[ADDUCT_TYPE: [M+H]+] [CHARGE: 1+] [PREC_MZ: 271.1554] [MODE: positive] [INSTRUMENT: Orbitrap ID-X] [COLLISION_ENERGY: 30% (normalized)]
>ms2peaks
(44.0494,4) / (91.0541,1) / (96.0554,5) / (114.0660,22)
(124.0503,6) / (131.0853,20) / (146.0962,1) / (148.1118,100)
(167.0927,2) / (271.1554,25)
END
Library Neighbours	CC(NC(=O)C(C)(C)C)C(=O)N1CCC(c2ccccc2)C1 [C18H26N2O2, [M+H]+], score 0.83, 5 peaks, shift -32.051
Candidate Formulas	C15H18N4O (+0.2 ppm), C11H23FO6 (+1.0 ppm), C15H26S2 (+2.0 ppm), C7H22N6O3S (+2.6 ppm); 6 CHNOPSFCl formulas within 5 ppm
Formula	C15H18N4O
Fragments	148.1118 C10H14N+; 131.0853 C10H11+; 124.0503 C5H6N3O+; 96.0554 C4H6N3+; 44.0494 C2H6N+
Rdbe	9
Groups	amide; benzene ring
Smiles	Cc1nc(CC(=O)N2Cc3ccccc3CC2C)n[nH]1
